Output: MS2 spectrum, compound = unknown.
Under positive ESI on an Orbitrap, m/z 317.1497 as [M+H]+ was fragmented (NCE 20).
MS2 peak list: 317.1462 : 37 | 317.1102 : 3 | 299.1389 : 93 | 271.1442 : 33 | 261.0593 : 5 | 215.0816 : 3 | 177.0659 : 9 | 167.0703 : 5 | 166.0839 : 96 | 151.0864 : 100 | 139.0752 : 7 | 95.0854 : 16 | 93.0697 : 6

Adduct [M+H]+ -> M = 317.1497 - 1.0073 = 316.1424 Da
Against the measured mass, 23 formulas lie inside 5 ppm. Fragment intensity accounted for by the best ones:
C17H20N2O4 +0.4 ppm, 73%
C10H20N8O2S -1.8 ppm, 72%
C14H21FN2O5 -3.2 ppm, 62%
Assigned: C17H20N2O4; ppm error +0.4; rings + double bonds 9.
Which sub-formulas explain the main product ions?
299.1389 C17H19N2O3+, loss of water (H2O)
271.1442 C16H19N2O2+, loss of formic acid (or H2O + CO) (CH2O2)
215.0816 C12H11N2O2+, loss of C5H10O2
177.0659 C9H9N2O2+, loss of C8H12O2
167.0703 C9H11O3+, loss of C8H10N2O
151.0864 C8H11N2O+, loss of C9H10O3
139.0752 C8H11O2+, loss of C9H10N2O2
95.0854 C7H11+, loss of C10H10N2O4
93.0697 C7H9+, loss of C10H12N2O4
Give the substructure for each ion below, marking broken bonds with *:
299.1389 *C(=O)C1CC=C(C)CC1C(=O)Nc1ccc(NC(C)=O)cc1
271.1442 *C1CC=C(C)CC1C(=O)Nc1ccc(NC(C)=O)cc1
177.0659 *C(=O)Nc1ccc(NC(C)=O)cc1
167.0703 *C(=O)C1CC(C)=CCC1C(=O)O
We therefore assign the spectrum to CC(=O)Nc1ccc(NC(=O)C2CC(C)=CCC2C(=O)O)cc1, a compound of formula C17H20N2O4.
